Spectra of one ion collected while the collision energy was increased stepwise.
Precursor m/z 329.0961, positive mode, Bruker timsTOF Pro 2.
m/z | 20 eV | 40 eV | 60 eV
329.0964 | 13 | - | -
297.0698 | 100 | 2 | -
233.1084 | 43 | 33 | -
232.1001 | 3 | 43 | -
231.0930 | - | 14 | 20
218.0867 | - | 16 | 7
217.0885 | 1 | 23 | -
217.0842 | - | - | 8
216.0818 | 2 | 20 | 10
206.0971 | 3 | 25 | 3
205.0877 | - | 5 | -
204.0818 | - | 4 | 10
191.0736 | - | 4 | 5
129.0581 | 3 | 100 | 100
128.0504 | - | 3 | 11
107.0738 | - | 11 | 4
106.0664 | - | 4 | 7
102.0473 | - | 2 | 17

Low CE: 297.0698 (C16H13N2O2S+) most intense. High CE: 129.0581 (C9H7N+) most intense.
- How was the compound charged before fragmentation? [M+H]+
- Key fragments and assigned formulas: 297.0698 C16H13N2O2S+; 129.0581 C9H7N+; 128.0504 C9H6N+; 107.0738 C7H9N+; 102.0473 C8H6+
- Molecular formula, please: C17H16N2O3S
- Structure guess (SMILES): COCc1cccc(NS(=O)(=O)c2ccc3ncccc3c2)c1
